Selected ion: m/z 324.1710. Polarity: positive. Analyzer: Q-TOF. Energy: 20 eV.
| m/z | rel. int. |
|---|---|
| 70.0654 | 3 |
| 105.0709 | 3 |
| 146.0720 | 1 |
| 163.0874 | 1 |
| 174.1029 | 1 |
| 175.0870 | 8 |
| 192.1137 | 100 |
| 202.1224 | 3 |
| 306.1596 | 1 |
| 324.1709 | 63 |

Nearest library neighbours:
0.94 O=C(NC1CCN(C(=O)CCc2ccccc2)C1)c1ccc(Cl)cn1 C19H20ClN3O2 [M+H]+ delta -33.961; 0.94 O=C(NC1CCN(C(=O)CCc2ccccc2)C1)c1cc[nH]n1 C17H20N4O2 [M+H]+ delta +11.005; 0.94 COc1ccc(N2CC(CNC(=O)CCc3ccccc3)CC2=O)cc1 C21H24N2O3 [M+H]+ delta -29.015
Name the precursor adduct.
[M+H]+
Top-ranked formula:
C19H21N3O2
Formula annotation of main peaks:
192.1137 C10H14N3O+, 175.0870 C10H11N2O+
Which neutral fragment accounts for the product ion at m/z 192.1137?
C9H8O
Which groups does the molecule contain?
amide, benzene ring, pyridine, pyrrolidine
Putative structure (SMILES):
O=C(NC1CCN(C(=O)CCc2ccccc2)C1)c1ccccn1
